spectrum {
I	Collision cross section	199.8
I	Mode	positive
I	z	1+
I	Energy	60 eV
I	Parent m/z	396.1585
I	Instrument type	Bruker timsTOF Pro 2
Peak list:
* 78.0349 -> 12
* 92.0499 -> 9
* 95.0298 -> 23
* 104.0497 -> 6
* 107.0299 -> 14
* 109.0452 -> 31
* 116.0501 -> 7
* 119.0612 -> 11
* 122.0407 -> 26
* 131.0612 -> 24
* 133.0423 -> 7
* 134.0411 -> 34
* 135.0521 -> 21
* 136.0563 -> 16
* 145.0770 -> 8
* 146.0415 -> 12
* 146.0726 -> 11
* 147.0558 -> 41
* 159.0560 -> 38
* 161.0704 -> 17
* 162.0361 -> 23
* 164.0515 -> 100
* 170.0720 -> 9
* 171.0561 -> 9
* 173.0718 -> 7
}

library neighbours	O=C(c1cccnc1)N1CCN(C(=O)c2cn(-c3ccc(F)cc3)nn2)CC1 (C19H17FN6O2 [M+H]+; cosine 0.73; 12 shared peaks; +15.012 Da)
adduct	[M+H]+
formula	C19H18FN7O2
fragments	161.0704 C9H9N2O+, 147.0558 C8H7N2O+, 109.0452 C7H6F+, 104.0497 C7H6N+, 95.0298 C6H4F+
smiles	c1cnc(N2CCN(C(=O)c3cn(-c4ccc(F)cc4)nn3)CC2)c(C(N)=O)c1
name	2-{4-[1-(4-fluorophenyl)-1H-1,2,3-triazole-4-carbonyl]piperazin-1-yl}pyridine-3-carboxamide
